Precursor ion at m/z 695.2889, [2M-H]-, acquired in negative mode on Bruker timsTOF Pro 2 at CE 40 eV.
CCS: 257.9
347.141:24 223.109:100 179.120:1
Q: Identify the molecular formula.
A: C18H21FN2O4
Q: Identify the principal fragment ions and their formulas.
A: 347.141 C18H20FN2O4-; 223.109 C11H15N2O3-
Q: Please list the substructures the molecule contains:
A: carboxylic acid; amide; tertiary amine; benzene ring; pyrrolidine; aryl fluoride
Q: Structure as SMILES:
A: O=C(O)C1CCC(C(=O)N2CCOc3ccc(F)cc3C2)N1C1CC1
Q: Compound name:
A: 1-cyclopropyl-5-(7-fluoro-2,3,4,5-tetrahydro-1,4-benzoxazepine-4-carbonyl)pyrrolidine-2-carboxylic acid
